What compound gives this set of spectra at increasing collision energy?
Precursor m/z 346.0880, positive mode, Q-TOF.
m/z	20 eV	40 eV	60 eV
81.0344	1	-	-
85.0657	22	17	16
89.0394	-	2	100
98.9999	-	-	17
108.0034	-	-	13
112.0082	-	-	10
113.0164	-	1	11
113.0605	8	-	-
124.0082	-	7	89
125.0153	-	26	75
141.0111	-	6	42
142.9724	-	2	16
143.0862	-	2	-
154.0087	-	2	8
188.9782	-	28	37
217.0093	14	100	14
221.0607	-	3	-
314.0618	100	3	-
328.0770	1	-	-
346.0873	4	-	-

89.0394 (C7H5+) becomes the base peak at high energy, while 314.0618 (C14H17ClNO3S+) holds that role at low energy.
1. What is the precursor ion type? [M+H]+
2. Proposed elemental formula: C15H20ClNO4S
3. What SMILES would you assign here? CCS(=O)(=O)c1cc(Cl)cc(CNC(=O)C2(OC)CCC2)c1
